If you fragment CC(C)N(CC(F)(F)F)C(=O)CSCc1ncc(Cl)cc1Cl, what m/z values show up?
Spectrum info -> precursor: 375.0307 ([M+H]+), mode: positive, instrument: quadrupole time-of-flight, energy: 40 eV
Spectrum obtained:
strong (>30%): 159.972 [C6H4Cl2N+] 191.944 [C6H4Cl2NS+] 205.959 [C7H6Cl2NS+]
medium (5-30%): 100.037 [C2H5F3N+]
weak (<5%): 123.995 177.983
